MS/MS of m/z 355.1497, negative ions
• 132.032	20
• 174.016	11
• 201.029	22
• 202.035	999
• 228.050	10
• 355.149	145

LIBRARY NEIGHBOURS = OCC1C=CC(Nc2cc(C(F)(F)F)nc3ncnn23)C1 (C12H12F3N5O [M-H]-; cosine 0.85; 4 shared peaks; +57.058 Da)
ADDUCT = [M-H]-
FORMULA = C15H19F3N6O
FRAGMENTS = 202.035 C6H3F3N5-
SMILES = CC(C)(C)C1NC(=O)CCC1Nc1cc(C(F)(F)F)nc2ncnn12
INSTRUMENT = Bruker timsTOF Pro 2
COLLISION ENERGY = 40 eV
CCS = 180.0
